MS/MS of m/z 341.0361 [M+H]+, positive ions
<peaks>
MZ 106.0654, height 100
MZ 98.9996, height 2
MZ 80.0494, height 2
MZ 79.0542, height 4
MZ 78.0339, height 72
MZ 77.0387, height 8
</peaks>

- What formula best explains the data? C14H13ClN2O4S
- Which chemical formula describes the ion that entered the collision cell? C14H14ClN2O4S+
- Annotated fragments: 106.0654 C7H8N+; 79.0542 C6H7+; 78.0339 C5H4N+; 77.0387 C6H5+
- Inferred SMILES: CC(NS(=O)(=O)c1cc(C(=O)O)ccc1Cl)c1ccccn1
- Instrument: Bruker timsTOF Pro 2
- CE: 60 eV
- CCS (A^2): 173.2
